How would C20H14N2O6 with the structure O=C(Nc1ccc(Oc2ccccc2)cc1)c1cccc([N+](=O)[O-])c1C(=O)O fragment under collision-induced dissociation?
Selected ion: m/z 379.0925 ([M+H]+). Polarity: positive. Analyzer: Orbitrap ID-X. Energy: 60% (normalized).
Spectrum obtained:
strong (>30%): 108.0441 [C6H6NO+] 185.0835 [C12H11NO+]
medium (5-30%): 93.0570 [C6H7N+] 104.0253 [C7H4O+] 150.0184 [C7H4NO3+] 156.0806 [C11H10N+] 157.0884 [C11H11N+] 186.0912 [C12H12NO+] 194.0085 [C8H4NO5+]
weak (<5%): 76.0303 [C6H4+] 80.0491 [C5H6N+] 92.0253 [C6H4O+] 109.0519 [C6H7NO+] 136.0154 [C7H4O3+] 148.0154 [C8H4O3+] 210.0553 [C13H8NO2+]
